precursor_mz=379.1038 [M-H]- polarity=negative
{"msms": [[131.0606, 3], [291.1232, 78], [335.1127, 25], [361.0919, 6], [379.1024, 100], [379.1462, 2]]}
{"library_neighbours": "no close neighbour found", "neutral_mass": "380.1121", "candidate_formulas": "C19H16N4O5 (-2.6 ppm), C12H21N4O8P (+3.6 ppm), C12H16N10O3S (-4.4 ppm); 75 CHNOPSFCl formulas within 5 ppm", "formula": "C19H16N4O5", "fragments": "361.0919 C19H13N4O4-, 335.1127 C18H15N4O3-, 291.1232 C17H15N4O-", "groups": "carboxylic acid, phenol, aniline nitrogen, benzene ring, pyrimidine", "name": "5-))2-)4-(Carboxymethyl)anilino(pyrimidin-4-yl(amino(-2-hydroxybenzoic acid", "smiles": "O=C(O)Cc1ccc(Nc2nccc(Nc3ccc(O)c(C(=O)O)c3)n2)cc1", "instrument": "Orbitrap ID-X", "collision_energy": "20% (normalized)"}
